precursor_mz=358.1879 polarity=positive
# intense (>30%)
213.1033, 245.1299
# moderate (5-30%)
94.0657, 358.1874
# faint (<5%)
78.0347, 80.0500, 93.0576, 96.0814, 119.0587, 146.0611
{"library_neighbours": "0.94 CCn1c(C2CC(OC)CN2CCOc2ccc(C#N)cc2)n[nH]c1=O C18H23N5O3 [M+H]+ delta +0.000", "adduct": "[M+H]+", "formula": "C18H23N5O3", "fragments": "245.1299 C14H17N2O2+; 213.1033 C13H13N2O+; 94.0657 C6H8N+", "rdbe": "10", "smiles": "CCn1c(C2CC(OC)CN2CCOc2ccccc2C#N)n[nH]c1=O", "instrument": "Bruker timsTOF Pro 2", "collision_energy": "stepped 20/40/60 eV", "ccs": "183.0"}
